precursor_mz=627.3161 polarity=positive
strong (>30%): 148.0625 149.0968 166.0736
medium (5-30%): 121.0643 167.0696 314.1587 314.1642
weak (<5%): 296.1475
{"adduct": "[2M+H]+", "formula": "C16H19N5O2", "smiles": "CCC(Nc1ccc2nnc(CO)n2n1)c1ccc(OC)cc1", "instrument": "Bruker timsTOF Pro 2", "collision_energy": "60 eV", "ccs": "270.1"}
